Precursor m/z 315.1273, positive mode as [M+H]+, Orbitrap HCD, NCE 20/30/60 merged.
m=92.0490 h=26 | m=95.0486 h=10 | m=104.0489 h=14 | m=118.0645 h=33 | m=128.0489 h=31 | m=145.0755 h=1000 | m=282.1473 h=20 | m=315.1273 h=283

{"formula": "C16H18N4OS", "fragments": "145.0755 C9H9N2+, 128.0489 C9H6N+", "class": "Organoheterocyclic compounds > Benzimidazoles", "smiles": "CCCc1cc(=O)nc(SCc2nc3ccccc3n2C)[nH]1"}
